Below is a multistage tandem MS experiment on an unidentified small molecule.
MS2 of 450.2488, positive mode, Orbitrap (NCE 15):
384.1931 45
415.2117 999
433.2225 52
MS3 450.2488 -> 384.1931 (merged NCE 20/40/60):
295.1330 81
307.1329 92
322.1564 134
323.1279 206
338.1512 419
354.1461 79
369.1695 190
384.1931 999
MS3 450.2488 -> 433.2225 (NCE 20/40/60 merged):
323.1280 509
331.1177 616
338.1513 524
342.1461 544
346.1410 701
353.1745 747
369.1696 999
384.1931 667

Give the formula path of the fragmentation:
C24H36NO7+ -(CH8NO2)-> C23H28O5+
C24H36NO7+ -(H3N)-> C24H33O7+
1. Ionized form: [M+NH4]+
2. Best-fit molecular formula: C24H32O7
3. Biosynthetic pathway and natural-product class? Shikimates and Phenylpropanoids; Lignans; Dibenzocyclooctadienes lignans
4. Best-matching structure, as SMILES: OC1(C)Cc2cc(OC)c(OC)c(OC)c2-c2c(cc(OC)c(OC)c2OC)CC1C
5. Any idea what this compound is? Schisandrin
6. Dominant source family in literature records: Schisandraceae
